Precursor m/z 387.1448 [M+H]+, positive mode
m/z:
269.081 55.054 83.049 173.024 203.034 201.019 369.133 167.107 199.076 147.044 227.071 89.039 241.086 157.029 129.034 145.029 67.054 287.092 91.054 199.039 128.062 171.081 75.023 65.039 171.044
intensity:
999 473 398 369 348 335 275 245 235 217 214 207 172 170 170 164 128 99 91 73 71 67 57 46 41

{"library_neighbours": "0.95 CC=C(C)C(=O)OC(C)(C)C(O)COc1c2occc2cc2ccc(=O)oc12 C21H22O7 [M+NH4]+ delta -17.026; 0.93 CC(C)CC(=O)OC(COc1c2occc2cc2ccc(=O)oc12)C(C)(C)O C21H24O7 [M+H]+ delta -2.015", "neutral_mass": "386.1366", "candidate_formulas": "C16H19N8O2P (+1.7 ppm), C21H22O7 (+2.5 ppm), C11H20F6N4O4 (-3.5 ppm), C12H27N4O6PS (-3.5 ppm), C9H22F4N6O4S (+4.1 ppm); 62 CHNOPSFCl formulas within 5 ppm", "formula": "C21H22O7", "class": "Furanocoumarins", "smiles": "O(C(=O)C(C)=CC)C(COc1c2occc2cc2ccc(=O)oc12)C(C)(C)O", "name": "Tomasin", "instrument": "Orbitrap ID-X, MSn scans merged into one pseudo-MS2", "collision_energy": "merged NCE 15/20/40/60"}
